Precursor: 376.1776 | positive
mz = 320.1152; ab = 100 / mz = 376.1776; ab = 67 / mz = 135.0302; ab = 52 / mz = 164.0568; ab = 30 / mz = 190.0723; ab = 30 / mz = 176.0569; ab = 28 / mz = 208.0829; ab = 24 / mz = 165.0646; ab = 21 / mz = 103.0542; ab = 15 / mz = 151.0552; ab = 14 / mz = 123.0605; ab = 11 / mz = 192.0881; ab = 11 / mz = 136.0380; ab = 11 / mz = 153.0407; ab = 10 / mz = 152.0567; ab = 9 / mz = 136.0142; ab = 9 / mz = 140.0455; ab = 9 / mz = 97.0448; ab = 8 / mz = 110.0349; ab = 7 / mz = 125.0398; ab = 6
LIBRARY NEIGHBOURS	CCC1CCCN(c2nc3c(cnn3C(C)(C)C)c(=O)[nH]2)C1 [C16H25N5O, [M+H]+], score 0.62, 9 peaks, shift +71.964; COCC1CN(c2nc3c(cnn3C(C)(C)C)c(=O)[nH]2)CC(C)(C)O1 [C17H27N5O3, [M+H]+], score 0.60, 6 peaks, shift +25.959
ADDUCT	[M+H]+
FORMULA	C18H22FN5O3
FRAGMENTS	320.1152 C14H15FN5O3+, 190.0723 C8H8N5O+, 176.0569 C7H6N5O+, 164.0568 C6H6N5O+, 135.0302 C5H3N4O+
GROUPS	alcohol, benzene ring, pyrazole, pyrimidine, aryl fluoride
SMILES	C(C)(C)(C)n1ncc2c(=O)[nH]c(NCC(O)COc3ccc(F)cc3)nc21
INSTRUMENT	Orbitrap ID-X, MSn scans merged into one pseudo-MS2
COLLISION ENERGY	merged NCE 15/20/30/40/60
